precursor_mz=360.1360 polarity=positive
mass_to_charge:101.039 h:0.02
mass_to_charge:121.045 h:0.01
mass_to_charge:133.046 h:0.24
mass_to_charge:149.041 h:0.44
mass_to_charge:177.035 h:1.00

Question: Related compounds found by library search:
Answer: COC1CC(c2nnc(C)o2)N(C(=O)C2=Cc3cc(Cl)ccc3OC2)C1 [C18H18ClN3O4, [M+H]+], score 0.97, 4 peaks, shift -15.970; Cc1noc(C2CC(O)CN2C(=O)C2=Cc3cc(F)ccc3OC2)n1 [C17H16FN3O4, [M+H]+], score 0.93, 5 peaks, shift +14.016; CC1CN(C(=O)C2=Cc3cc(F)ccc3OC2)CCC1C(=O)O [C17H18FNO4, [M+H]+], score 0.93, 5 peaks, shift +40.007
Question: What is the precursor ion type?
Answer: [M+H]+
Question: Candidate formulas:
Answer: C18H18FN3O4 (+1.6 ppm), C13H21N5O5S (+6.6 ppm), C13H16F3N7O2 (-8.4 ppm), C17H26ClNO3S (-9.7 ppm); 83 CHNOPSFCl formulas within 10 ppm
Question: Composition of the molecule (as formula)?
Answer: C18H18FN3O4
Question: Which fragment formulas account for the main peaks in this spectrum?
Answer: 177.035 C10H6FO2+, 149.041 C9H6FO+, 133.046 C9H6F+
Question: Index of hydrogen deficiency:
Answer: 11
Question: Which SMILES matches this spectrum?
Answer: COC1CC(c2nnc(C)o2)N(C(=O)C2=Cc3cc(F)ccc3OC2)C1
Question: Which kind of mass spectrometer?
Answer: Bruker timsTOF Pro 2
Question: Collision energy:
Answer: 40 eV
Question: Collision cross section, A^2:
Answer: 185.6
